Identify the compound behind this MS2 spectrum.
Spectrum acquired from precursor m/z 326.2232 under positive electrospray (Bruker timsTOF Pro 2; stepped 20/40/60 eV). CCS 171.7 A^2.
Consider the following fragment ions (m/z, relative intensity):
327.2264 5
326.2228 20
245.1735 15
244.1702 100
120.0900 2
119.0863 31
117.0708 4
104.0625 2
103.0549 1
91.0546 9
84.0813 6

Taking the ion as [M+H]+, the neutral mass is 326.2232 - 1.0073 = 325.2159 Da.
16 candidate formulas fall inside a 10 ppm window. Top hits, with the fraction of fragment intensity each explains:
C20H27N3O +1.6 ppm, 87%
C10H25F2N9O +2.8 ppm, 72%
C13H24FN9 +6.3 ppm, 87%
C13H32N3O4P +8.9 ppm, 72%
Tie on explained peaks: C20H27N3O vs C13H24FN9. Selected C20H27N3O at +1.6 ppm, RDBE 9.
Interpretation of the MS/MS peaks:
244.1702 C16H22NO+, loss of C4H6N2
119.0863 C9H11+, loss of C11H17N3O
117.0708 C9H9+, loss of C11H19N3O
91.0546 C7H7+, loss of C13H21N3O; benzyl/tropylium
84.0813 C5H10N+, loss of C15H18N2O
Substructure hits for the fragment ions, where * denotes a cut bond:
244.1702 *CC1CCCN1C(=O)CCc1ccc(CC)cc1
119.0863 *Cc1ccc(CC)cc1
117.0708 *Cc1ccc(CC)cc1
84.0813 *CC1CCCN1*
Structure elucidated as CCc1ccc(CCC(=O)N2CCCC2Cn2ccnc2C)cc1; its formula is C20H27N3O.
